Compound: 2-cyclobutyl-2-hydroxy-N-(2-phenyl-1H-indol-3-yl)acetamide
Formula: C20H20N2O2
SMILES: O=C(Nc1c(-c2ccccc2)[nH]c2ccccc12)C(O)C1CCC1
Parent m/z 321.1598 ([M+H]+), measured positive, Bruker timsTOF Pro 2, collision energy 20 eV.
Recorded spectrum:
# Intense (30-100%)
209.108 [C14H13N2+] 235.087 [C15H11N2O+] 321.160 [C20H21N2O2+]
# Moderate (5-30%)
95.050 [C6H7O+] 207.092 [C14H11N2+] 208.099 [C14H12N2+] 260.144 275.155 [C19H19N2+] 303.149 [C20H19N2O+]
# Faint (0-5%)
210.091 [C14H12NO+] 217.077 [C15H9N2+] 320.151 [C20H20N2O2+]
CCS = 177.1
